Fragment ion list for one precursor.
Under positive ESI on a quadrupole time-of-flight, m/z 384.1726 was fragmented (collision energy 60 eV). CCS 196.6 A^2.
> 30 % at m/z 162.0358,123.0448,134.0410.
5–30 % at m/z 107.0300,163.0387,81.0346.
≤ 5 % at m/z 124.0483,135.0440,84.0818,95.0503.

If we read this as [M+H]+, the neutral should be 384.1726 - 1.0073 = 383.1653 Da.
Elemental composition C21H22FN3O3 (+2.1 ppm, RDBE 12), picked from 81 formulas within 10 ppm.
Given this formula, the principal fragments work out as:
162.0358 C9H5FNO+, loss of C12H18N2O2
134.0410 C8H5FN+, loss of C13H18N2O3
Confirmed: C1CC(NC(=O)c2cc(C)oc2C)CCN1C(=O)c1c[nH]c2cc(F)ccc12 (C21H22FN3O3).
